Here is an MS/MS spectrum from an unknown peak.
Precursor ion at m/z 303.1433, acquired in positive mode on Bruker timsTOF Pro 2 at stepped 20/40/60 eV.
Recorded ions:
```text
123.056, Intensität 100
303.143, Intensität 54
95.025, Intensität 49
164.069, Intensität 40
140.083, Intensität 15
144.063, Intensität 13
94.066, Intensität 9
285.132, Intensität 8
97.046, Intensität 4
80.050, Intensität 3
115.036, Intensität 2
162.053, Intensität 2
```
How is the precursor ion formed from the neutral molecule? [M+H]+. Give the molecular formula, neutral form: C13H17F3N4O. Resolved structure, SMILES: CCn1ccc(C(=O)NCC23CNCC2(C(F)(F)F)C3)n1.
